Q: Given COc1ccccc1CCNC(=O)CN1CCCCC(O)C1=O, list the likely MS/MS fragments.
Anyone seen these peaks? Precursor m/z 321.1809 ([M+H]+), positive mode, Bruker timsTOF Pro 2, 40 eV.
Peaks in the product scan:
strong (>30%): 114.0920 [C6H12NO+] 142.0869 [C7H12NO2+]
medium (5-30%): 85.0659 [C5H9O+] 170.0819 [C8H12NO3+]
weak (<5%): 70.0664 [C4H8N+] 135.0812 [C9H11O+]
Collision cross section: 175.8
